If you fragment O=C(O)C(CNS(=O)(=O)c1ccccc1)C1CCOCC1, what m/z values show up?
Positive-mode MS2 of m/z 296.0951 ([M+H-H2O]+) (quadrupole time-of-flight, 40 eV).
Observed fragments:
- 0-5%: 126.0911 [C7H12NO+]; 93.0701 [C7H9+]; 79.0535 [C6H7+]
- 5-30%: 108.0822 [C7H10N+]; 95.0497 [C6H7O+]; 83.0496 [C5H7O+]; 82.0658 [C5H8N+]
- 30-100%: 141.0014 [C6H5O2S+]; 77.0391 [C6H5+]
CCS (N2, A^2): 164.5
